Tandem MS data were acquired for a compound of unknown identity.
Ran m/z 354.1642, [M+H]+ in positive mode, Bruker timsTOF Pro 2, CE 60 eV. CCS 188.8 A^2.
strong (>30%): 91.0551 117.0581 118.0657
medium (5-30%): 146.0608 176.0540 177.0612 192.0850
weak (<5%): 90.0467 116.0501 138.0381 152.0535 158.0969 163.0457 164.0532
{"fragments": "146.0608 C9H8NO+; 118.0657 C8H8N+; 117.0581 C8H7N+", "formula": "C20H23N3OS", "rdbe": "11", "smiles": "O=C(c1cncc(C2CC2)c1)N1CCCC(c2nc3c(s2)CCC3)C1"}
